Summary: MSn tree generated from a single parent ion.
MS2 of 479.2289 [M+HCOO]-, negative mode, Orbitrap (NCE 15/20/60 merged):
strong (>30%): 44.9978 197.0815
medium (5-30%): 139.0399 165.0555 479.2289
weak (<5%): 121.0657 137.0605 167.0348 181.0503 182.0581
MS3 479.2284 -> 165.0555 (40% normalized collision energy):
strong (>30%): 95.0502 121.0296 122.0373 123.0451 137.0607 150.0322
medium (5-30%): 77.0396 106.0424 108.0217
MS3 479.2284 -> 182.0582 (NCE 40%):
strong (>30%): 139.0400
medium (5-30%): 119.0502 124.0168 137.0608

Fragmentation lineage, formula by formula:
C25H35O9- -(C16H26O6)-> C9H9O3-
C25H35O9- -(C16H25O5)-> C9H10O4-
Provide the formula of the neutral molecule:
C24H34O7
Annotated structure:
COc1c(C)c(C(C)(O)C(O)C(C)=CC(C)=CC2(C)OC(C)C3(C)OC23)oc(=O)c1C
Can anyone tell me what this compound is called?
Verrucosidinol
It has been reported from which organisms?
Penicillium aurantiogriseum
